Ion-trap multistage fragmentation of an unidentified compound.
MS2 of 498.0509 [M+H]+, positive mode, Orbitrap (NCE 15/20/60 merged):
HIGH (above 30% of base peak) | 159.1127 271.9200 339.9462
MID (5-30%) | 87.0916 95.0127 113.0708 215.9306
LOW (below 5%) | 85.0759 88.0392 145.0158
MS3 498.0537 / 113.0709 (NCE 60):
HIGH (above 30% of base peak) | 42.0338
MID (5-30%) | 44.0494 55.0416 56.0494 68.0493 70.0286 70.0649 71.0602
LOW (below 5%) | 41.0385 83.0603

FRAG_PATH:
C19H21IN3O5+, minus C14H12INO4 gives C5H9N2O+
FORMULA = C19H20IN3O5
SMILES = c1(I)ccc(NC(=O)c2ccco2)c(C(=O)N2CCN(C(=O)OCC)CC2)c1
